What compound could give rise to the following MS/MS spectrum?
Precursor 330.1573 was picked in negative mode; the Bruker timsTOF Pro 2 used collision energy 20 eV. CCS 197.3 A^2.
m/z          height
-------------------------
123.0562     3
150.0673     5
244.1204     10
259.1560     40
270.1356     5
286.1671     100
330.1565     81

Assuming [M-H]-, what neutral mass results? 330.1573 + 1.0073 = 331.1646 Da.
Against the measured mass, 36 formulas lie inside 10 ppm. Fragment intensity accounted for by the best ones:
C16H21N5O3 +0.4 ppm, 100%
C10H22N9O2P +3.5 ppm, 100%
C14H26N3O4P -4.6 ppm, 100%
C15H26ClN3O3 -5.1 ppm, 100%
Rather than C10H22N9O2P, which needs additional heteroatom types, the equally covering C16H21N5O3 is selected (+0.4 ppm, RDBE 9).
Peak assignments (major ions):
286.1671 C15H20N5O-, loss of carbon dioxide (CO2)
270.1356 C14H16N5O-, loss of C2H4O2
244.1204 C12H14N5O-, loss of C4H6O2
150.0673 C7H8N3O-, loss of C9H12N2O2
123.0562 C6H7N2O-, loss of C10H13N3O2
Portions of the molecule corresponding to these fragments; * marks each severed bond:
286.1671 *C(C)(C)n1cc(NC(=O)c2ccnn2C2CCCC2)cn1
244.1204 *n1cc(NC(=O)c2ccnn2C2CCCC2)cn1
We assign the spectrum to 2-[4-(1-cyclopentyl-1H-pyrazole-5-amido)-1H-pyrazol-1-yl]-2-methylpropanoic acid, formula C16H21N5O3, SMILES CC(C)(C(=O)O)n1cc(NC(=O)c2ccnn2C2CCCC2)cn1.
